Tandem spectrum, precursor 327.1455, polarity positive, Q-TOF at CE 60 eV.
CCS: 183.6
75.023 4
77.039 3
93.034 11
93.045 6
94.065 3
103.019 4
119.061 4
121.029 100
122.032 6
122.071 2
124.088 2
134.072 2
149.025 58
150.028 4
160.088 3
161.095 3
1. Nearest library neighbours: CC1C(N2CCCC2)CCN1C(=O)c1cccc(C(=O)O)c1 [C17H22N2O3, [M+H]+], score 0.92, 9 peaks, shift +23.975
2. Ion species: [M+H]+
3. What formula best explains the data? C17H18N4O3
4. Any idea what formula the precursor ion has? C17H19N4O3+
5. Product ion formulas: 149.025 C8H5O3+, 121.029 C7H5O2+, 119.061 C7H7N2+, 93.045 C5H5N2+, 93.034 C6H5O+
6. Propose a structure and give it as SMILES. C1CC1n1c(CNC(=O)c2cccc(C(=O)O)c2)nnc1C1CC1
